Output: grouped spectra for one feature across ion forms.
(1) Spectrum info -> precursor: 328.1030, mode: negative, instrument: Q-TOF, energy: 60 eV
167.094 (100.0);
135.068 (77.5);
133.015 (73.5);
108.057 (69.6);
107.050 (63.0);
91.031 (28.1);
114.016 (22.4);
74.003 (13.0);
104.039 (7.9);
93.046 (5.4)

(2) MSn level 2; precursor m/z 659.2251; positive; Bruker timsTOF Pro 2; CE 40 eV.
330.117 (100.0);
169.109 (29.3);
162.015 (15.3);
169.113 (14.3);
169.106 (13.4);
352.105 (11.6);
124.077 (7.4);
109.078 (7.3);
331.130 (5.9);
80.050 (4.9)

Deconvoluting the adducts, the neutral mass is 329.1103 from 328.1030 as [M-H]-; 329.1089 from 659.2251 as [2M+H]+.
1. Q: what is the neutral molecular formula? C13H14F3N5O2
2. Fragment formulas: from the [M-H]- precursor, 167.094 C7H11N4O-; 135.068 C6H7N4-; 114.016 C5H2F2N-; 108.057 C5H6N3-; 74.003 C5N-
3. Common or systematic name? 4-[(3S,4S)-4-methoxy-1-[5-(trifluoromethyl)-1H-pyrrole-3-carbonyl]pyrrolidin-3-yl]-1H-1,2,3-triazole
4. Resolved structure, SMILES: N1(C(=O)c2c[nH]c(C(F)(F)F)c2)CC(OC)C(c2c[nH]nn2)C1
